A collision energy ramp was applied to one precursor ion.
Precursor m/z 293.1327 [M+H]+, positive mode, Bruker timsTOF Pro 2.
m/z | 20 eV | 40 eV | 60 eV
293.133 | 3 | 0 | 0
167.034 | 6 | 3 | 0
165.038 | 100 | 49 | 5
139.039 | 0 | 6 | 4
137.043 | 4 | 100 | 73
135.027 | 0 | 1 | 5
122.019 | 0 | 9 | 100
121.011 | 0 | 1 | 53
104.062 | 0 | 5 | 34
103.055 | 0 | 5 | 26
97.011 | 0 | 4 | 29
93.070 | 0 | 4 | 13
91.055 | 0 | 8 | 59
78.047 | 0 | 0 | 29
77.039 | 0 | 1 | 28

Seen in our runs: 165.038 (C9H9OS+) tops the low-energy scan, 122.019 (C7H6S+) tops the high-energy scan.
formula	C15H20N2O2S
smiles	CSc1ccc(C)c(C(=O)N2CCN(C(C)=O)CC2)c1
